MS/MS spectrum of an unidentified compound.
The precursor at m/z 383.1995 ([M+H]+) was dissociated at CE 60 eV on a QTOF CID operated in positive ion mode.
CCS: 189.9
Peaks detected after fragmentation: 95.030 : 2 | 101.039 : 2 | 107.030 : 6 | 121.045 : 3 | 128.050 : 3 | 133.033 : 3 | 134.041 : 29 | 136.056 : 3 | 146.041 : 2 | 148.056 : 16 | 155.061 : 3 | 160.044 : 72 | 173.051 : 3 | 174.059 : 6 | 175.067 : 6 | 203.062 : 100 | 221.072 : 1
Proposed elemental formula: C20H23FN6O
Report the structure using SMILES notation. c1cc(-n2nc(C(=O)N3CCC(c4n[nH]c(CC)n4)CC3)cc2C)ccc1F
